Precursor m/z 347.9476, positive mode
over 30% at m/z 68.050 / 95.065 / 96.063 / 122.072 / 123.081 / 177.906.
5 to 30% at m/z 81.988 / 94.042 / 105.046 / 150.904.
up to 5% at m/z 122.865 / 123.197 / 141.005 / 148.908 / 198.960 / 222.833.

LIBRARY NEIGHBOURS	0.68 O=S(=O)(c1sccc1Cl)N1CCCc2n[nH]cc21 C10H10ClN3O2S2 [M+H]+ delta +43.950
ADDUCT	[M+H]+
NEUTRAL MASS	346.9398
FORMULA	C10H10BrN3O2S2
GROUPS	sulfonamide, thiophene, pyrazole, aryl bromide
SMILES	O=S(=O)(c1sccc1Br)N1CCCc2n[nH]cc21
INSTRUMENT	Bruker timsTOF Pro 2
COLLISION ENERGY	60 eV
CCS	164.1
